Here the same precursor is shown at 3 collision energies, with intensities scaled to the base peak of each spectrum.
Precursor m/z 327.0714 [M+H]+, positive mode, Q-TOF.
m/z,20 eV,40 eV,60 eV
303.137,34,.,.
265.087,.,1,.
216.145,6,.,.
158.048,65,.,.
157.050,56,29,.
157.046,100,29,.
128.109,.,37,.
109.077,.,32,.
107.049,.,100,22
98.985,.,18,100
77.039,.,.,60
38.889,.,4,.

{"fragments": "157.046 C8H7F2O+; 107.049 C7H7O+", "formula": "C15H13ClF2N2O2", "smiles": "CN(Cc1ccc(OC(F)F)cc1)C(=O)c1ccc(Cl)cn1", "name": "5-chloro-N-{[4-(difluoromethoxy)phenyl]methyl}-N-methylpyridine-2-carboxamide"}
